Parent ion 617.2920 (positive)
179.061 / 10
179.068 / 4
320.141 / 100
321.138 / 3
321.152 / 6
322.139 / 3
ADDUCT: [2M+Na]+
NEUTRAL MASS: 297.1511
FORMULA: C14H23N3O2S
GROUPS: alcohol; urea; thiazole
SMILES: CC(C)(C)c1cnc(NC(=O)NC2CC(O)C2(C)C)s1
NAME: 1-(5-tert-butyl-1,3-thiazol-2-yl)-3-(3-hydroxy-2,2-dimethylcyclobutyl)urea
INSTRUMENT: Bruker timsTOF Pro 2
COLLISION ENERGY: 40 eV
CCS: 269.0
